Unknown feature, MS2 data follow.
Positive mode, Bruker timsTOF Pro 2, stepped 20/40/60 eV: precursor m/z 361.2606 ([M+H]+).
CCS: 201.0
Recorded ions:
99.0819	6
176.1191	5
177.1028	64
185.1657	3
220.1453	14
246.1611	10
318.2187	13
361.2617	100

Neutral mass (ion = [M+H]+): 361.2606 - 1.0073 = 360.2533 Da.
The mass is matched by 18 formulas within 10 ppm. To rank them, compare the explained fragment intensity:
C20H32N4O2 +2.2 ppm, 95%
C15H33ClN8 +4.6 ppm, 87%
C13H29FN10O +6.5 ppm, 23%
C18H31F3N4 +9.0 ppm, 21%
Consensus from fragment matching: C20H32N4O2 (+2.2 ppm error, RDBE 7).
How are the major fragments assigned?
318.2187 C18H28N3O2+, loss of C2H5N
246.1611 C14H20N3O+, loss of C6H13NO
220.1453 C12H18N3O+, loss of C8H15NO
185.1657 C10H21N2O+, loss of C10H12N2O
177.1028 C10H13N2O+, loss of C10H20N2O
176.1191 C10H14N3+, loss of C10H19NO2
99.0819 C6H11O+, loss of C14H22N4O
Substructures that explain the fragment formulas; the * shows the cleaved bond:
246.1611 *CCN(CC*)C(=O)c1cc(C2CCCCC2)n[nH]1
185.1657 *N1CCN(CC2CCOCC2)CC1
177.1028 *C(=O)c1cc(C2CCCCC2)n[nH]1
99.0819 *CC1CCOCC1
These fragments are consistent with 1-(3-cyclohexyl-1H-pyrazole-5-carbonyl)-4-[(oxan-4-yl)methyl]piperazine, C20H32N4O2 (O=C(c1cc(C2CCCCC2)n[nH]1)N1CCN(CC2CCOCC2)CC1).
